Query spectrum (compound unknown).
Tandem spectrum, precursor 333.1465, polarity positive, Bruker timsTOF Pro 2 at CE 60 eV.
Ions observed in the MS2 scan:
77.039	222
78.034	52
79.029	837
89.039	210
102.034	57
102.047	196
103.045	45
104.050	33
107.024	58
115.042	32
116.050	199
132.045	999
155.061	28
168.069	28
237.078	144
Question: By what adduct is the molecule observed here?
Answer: [M+H]+
Question: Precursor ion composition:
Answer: C18H17N6O+
Question: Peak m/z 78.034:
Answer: C5H4N+
Question: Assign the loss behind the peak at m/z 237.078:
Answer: C5H8N2
Question: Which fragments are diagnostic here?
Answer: 77.039 = phenyl
Question: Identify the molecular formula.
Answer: C18H16N6O
Question: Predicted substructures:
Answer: benzene ring; pyrazole
Question: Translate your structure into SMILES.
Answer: c1c(C)nn(Cc2cccc(-c3noc(-c4cnccn4)n3)c2)c1C
Question: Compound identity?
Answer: 2-(3-{3-[(3,5-dimethyl-1H-pyrazol-1-yl)methyl]phenyl}-1,2,4-oxadiazol-5-yl)pyrazine
